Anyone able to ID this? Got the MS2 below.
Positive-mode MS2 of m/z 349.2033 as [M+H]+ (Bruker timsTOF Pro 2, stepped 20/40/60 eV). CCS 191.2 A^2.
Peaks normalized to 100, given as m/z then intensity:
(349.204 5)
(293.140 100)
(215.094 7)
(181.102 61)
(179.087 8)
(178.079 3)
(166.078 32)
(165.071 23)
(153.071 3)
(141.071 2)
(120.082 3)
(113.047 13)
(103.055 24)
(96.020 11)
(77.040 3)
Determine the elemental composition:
C21H24N4O
What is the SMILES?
CC(C)(C)n1cnc(C(=O)NCC(c2ccccc2)c2ccccc2)n1
Record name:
1-tert-butyl-N-(2,2-diphenylethyl)-1H-1,2,4-triazole-3-carboxamide
